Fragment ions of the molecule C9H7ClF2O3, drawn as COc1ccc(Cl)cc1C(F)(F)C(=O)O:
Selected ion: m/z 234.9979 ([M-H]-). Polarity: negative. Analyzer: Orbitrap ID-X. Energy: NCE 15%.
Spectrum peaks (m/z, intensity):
234.997   42 [C9H6ClF2O3-]
204.987   27 [C8H4ClF2O2-]
191.007   133 [C8H6ClF2O-]
176.992   27 [C7H4ClF2O-]
160.997   1000 [C7H4ClF2-]
150.995   132 [C8H4ClO-]
143.006   33 [C7H5ClF-]
